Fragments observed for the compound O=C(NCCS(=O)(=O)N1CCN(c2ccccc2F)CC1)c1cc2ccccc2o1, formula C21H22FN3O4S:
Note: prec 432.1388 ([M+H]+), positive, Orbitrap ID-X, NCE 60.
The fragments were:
#ProductMz | Rel. Int. [%] | Annotation
91.0539 | 7 | C7H7+
138.0712 | 19 | C8H9FN+
145.0283 | 100 | C9H5O2+
181.1135 | 17 | C10H14FN2+
188.0706 | 13 | C11H10NO2+
252.0323 | 2 | C11H10NO4S+
